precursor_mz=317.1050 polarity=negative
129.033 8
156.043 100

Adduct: [M-H]-
Formula: C18H14N4O2
Fragments: 156.043 C8H4N4-
Smiles: c1ccc2c(c1)OCCC2c1nc(-c2ccc3nc[nH]c3c2)no1
Instrument: Orbitrap ID-X
Collision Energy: NCE 60
